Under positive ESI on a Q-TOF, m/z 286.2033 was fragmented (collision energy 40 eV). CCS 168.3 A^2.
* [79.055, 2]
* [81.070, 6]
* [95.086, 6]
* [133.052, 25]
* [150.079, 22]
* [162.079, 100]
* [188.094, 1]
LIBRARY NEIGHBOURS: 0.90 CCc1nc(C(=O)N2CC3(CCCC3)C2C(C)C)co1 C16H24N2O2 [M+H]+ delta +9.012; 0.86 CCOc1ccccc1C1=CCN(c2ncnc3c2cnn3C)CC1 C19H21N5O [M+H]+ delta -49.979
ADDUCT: [M+H]+
CANDIDATE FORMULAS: C13H24FN5O (-1.6 ppm), C16H23N5 (+2.4 ppm), C15H28ClN3 (-4.0 ppm), C10H25F2N5O2 (-5.6 ppm), C15H27NO4 (+7.1 ppm); 6 CHNOPSFCl formulas within 10 ppm
FORMULA: C16H23N5
PRECURSOR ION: C16H24N5+
GROUPS: pyrazole; pyrimidine
SMILES: CC(C)C1N(c2ncnc3c2cnn3C)CC12CCCC2
